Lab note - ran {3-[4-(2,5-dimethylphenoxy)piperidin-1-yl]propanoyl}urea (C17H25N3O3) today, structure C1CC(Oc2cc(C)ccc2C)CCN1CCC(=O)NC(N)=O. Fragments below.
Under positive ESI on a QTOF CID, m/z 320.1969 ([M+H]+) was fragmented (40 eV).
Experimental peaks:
dominant (> 30 %): 218.154 [C14H20NO+]; 105.071 [C8H9+]; 96.081 [C6H10N+] | intermediate (5–30 %): 175.113 [C12H15O+]; 139.088 [C7H11N2O+]; 199.087; 98.097 [C6H12N+]; 97.089 [C6H11N+]; 84.081 [C5H10N+]; 181.098 [C9H13N2O2+]; 303.170 [C17H23N2O3+]; 110.072 [C5H8N3+]; 131.051 [C9H7O+]; 135.081 [C9H11O+]; 72.045 [C3H6NO+] | minor (≤ 5 %): 70.065 [C4H8N+]; 119.086 [C9H11+]; 103.055 [C8H7+]; 95.024 [C4H3N2O+]; 112.113 [C7H14N+]
Collision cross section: 184.6
